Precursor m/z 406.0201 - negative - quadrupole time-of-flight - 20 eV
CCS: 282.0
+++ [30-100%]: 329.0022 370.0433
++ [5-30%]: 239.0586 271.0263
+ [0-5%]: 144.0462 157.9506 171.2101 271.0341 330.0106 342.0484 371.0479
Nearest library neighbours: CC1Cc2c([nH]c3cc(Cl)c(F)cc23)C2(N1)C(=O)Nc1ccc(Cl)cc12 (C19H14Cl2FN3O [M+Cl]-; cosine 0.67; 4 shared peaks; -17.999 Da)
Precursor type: [M+Cl]-
Which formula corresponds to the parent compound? C16H13N5O2S2
Fragment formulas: 370.0433 C16H12N5O2S2-
SMILES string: C=CCSc1nnc(NC(=O)c2nn(-c3ccccc3)ccc2=O)s1
